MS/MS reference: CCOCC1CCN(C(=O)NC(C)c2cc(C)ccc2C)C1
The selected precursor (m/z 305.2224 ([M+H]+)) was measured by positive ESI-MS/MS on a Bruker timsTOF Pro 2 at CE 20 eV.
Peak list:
# peak_mz;rel_int;Ion
84.0810;7;C5H10N+
112.0764;6;C6H10NO+
130.1234;100;C7H16NO+
133.1020;53;C10H13+
156.1027;68;C8H14NO2+
173.1291;24;C8H17N2O2+
199.1444;7;C10H19N2O2+
305.2225;30;C18H29N2O2+
CCS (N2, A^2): 177.2
